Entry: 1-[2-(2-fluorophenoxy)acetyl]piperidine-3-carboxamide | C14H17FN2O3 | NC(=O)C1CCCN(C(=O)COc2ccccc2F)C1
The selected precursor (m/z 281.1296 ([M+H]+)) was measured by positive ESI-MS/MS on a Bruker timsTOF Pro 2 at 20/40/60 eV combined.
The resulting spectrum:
84.081(257)|94.065(313)|95.029(224)|125.040(206)|152.071(999)|236.109(402)|264.104(497)|281.130(296).
